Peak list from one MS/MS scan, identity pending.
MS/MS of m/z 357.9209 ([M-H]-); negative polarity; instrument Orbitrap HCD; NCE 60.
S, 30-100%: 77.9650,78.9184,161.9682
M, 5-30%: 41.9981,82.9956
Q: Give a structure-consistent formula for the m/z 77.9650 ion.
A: NO2S-
Q: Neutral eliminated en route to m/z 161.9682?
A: C8H5BrO
Q: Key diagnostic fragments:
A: 78.9184 = bromide; 41.9981 = cyanate
Q: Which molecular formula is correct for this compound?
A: C12H10BrNO3S2
Q: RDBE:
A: 8
Q: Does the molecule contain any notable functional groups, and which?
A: amide, sulfonamide, benzene ring, thiophene, aryl bromide
Q: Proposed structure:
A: O=C(Cc1ccc(Br)cc1)NS(=O)(=O)c1cccs1
